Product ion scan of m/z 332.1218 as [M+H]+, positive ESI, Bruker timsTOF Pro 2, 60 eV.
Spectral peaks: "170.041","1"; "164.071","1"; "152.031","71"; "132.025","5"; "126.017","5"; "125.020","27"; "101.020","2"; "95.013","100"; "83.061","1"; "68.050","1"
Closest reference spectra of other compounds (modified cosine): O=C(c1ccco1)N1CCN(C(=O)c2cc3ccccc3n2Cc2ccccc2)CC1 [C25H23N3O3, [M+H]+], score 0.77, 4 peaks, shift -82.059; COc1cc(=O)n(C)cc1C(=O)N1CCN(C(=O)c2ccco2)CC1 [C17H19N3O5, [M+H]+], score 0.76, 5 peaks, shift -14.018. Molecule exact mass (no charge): 331.1132. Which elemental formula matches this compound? C17H15F2N3O2. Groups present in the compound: amide; tertiary amine; nitrile; benzene ring; piperazine; furan; aryl fluoride. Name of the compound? 2,4-difluoro-5-{[4-(furan-2-carbonyl)piperazin-1-yl]methyl}benzonitrile. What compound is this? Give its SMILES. N#Cc1cc(CN2CCN(C(=O)c3ccco3)CC2)c(F)cc1F.
